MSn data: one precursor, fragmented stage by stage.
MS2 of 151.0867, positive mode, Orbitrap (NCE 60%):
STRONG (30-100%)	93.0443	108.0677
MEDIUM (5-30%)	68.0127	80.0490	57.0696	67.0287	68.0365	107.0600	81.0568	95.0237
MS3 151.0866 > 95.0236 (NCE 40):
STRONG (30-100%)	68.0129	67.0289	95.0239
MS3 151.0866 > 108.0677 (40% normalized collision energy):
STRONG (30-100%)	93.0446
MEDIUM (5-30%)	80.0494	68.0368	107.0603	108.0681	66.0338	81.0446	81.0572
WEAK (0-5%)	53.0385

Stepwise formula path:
C8H11N2O+ -(C4H8)-> C4H3N2O+
C8H11N2O+ -(C2H3O)-> C6H8N2+
Q: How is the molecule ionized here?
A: [M+H-H2O]+
Q: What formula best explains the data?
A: C8H12N2O2
Q: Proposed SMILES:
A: CC(C)(C)c1[nH]cnc1C(=O)O
